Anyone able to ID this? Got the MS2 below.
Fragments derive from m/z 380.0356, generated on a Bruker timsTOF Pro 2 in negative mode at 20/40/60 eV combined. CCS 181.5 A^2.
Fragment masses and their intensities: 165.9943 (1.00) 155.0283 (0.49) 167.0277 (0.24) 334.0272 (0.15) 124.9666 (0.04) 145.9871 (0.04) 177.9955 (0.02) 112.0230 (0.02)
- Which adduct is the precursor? [M+HCOO]-
- Neutral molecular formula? C12H12F3N3OS2
- Resolved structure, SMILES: O=C(NCCc1nc(C(F)(F)F)cs1)NCc1cccs1
